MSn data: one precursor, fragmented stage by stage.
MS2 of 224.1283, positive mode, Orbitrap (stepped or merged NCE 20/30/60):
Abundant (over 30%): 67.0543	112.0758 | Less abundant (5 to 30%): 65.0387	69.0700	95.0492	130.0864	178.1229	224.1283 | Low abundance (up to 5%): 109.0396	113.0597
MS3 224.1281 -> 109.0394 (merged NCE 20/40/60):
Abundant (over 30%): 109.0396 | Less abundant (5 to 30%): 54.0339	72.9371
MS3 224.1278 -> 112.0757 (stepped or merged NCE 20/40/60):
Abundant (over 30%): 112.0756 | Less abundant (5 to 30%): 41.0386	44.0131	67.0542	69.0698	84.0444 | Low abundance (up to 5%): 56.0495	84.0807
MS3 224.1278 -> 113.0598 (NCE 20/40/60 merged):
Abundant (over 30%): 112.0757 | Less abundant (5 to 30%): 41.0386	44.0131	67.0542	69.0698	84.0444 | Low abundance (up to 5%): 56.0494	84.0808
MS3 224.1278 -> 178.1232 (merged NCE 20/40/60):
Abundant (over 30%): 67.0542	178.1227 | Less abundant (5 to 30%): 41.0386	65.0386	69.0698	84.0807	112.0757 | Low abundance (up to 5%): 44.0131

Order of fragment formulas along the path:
C12H18NO3+ -(C6H8O2)-> C6H10NO+
C12H18NO3+ -(C6H9NO)-> C6H9O2+
C12H18NO3+ -(CH2O2)-> C11H16NO+
ADDUCT: [M+H]+
FORMULA: C12H17NO3
SMILES: O=C(O)C1CCC(NC(=O)C2CC=CC2)C1
